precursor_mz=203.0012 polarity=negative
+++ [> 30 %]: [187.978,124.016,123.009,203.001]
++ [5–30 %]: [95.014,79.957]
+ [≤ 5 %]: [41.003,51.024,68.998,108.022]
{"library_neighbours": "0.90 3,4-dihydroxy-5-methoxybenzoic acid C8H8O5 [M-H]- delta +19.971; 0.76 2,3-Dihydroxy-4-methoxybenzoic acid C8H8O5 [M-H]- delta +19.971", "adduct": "[M-H]-", "neutral_mass": "204.0092", "formula": "C7H8O5S", "precursor_ion": "C7H7O5S-", "smiles": "c1c(S(=O)(=O)O)ccc(O)c1OC", "name": "4-hydroxy-3-methoxybenzenesulfonic acid", "instrument": "Orbitrap ID-X, MSn scans merged into one pseudo-MS2", "collision_energy": "merged NCE 20/30/40/60"}
